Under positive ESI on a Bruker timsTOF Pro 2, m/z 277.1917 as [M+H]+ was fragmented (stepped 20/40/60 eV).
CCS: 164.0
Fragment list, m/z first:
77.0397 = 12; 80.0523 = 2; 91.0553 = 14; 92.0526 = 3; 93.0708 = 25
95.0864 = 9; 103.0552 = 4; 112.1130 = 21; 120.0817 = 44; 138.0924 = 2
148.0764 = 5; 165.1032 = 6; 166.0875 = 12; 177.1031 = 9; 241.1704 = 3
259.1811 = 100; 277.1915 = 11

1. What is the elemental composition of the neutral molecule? C16H24N2O2
2. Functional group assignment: amide, alcohol, pyridine
3. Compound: 4-methyl-1-[6-(propan-2-yl)pyridine-2-carbonyl]azepan-4-ol
4. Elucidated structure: CC(C)c1cccc(C(=O)N2CCCC(C)(O)CC2)n1
